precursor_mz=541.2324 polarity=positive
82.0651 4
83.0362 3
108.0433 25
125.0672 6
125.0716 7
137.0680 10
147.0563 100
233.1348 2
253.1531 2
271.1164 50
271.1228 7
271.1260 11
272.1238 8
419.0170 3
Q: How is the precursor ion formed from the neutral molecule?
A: [2M+H]+
Q: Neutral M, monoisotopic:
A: 270.1117
Q: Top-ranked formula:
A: C14H14N4O2
Q: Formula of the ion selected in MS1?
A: C28H29N8O4+
Q: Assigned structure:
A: C(=O)(NCc1ccc2[nH]c(=O)[nH]c2c1)c1ccn(C)c1
Q: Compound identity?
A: 1-methyl-N-[(2-oxo-2,3-dihydro-1H-1,3-benzodiazol-5-yl)methyl]-1H-pyrrole-3-carboxamide
Q: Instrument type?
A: Bruker timsTOF Pro 2
Q: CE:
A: 20/40/60 eV combined
Q: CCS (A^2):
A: 274.7
